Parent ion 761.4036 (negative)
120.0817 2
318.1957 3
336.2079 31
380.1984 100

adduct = [2M-H]-
formula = C22H27N3O3
smiles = Cc1cccc(C)c1NC(=O)CN1CCN(Cc2cccc(C(=O)O)c2)CC1
instrument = Bruker timsTOF Pro 2
collision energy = stepped 20/40/60 eV
ccs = 279.6
